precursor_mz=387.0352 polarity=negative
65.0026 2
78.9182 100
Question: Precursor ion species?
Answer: [M-H]-
Question: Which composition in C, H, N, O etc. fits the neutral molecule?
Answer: C18H17BrN2O3
Question: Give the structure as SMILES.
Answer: O=C(Nc1ccc2c(c1)N(C(=O)C1CC1)CCC2)c1ccc(Br)o1
Question: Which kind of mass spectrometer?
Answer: Orbitrap ID-X
Question: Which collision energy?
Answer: NCE 60%
